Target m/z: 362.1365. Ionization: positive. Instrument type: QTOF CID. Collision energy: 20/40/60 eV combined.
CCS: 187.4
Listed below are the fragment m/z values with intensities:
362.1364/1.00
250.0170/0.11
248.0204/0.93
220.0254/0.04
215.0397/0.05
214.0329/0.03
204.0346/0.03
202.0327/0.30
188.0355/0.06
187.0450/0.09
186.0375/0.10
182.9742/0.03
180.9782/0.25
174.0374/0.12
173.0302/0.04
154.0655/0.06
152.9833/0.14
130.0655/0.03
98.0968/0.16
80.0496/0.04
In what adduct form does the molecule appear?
[M+H]+
Assigned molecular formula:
C18H23N3OS2
Molecular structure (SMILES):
CN1CCC(NC(=O)c2c(-n3cccc3)sc3c2CCSC3)CC1
